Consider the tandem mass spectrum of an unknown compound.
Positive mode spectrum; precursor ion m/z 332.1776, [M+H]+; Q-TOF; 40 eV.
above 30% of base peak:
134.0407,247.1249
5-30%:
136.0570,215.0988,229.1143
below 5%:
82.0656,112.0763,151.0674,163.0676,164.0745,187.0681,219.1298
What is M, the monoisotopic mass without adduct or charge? 331.1696
Precursor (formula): C18H23FN3O2+
Peak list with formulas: 247.1249 C14H16FN2O+; 229.1143 C14H14FN2+; 215.0988 C13H12FN2+; 163.0676 C9H8FN2+; 136.0570 C8H7FN+; 134.0407 C8H5FN+; 112.0763 C6H10NO+; 82.0656 C5H8N+
Formula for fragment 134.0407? C8H5FN+
Which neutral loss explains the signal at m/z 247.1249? C4H7NO
So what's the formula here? C18H22FN3O2
Number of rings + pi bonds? 9
Which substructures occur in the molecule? amide, alcohol, tertiary amine, nitrile, benzene ring, piperidine, aryl fluoride
2D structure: N#Cc1cc(F)ccc1CN1CCC(C(O)C(=O)NC2CC2)CC1
